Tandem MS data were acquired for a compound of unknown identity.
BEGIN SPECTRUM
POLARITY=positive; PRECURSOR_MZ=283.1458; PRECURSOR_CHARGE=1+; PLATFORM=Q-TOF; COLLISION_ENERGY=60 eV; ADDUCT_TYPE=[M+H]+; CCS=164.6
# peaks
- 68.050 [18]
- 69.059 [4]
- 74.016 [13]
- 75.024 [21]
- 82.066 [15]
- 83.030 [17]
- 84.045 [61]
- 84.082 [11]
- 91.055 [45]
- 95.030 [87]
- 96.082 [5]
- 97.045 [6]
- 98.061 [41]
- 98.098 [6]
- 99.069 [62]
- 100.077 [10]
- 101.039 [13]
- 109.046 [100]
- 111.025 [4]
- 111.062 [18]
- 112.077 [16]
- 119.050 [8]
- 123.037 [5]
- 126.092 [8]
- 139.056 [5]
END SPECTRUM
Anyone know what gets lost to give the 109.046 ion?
C7H14N2O3
Any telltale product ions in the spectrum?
109.046 = fluorobenzyl; 100.077 = methylene-morpholinium
What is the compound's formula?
C14H19FN2O3
Putative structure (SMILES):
CC1OCCN(CCOc2ccc(F)cc2)C1C(N)=O
Substance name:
(2R,3S)-4-[2-(4-fluorophenoxy)ethyl]-2-methylmorpholine-3-carboxamide
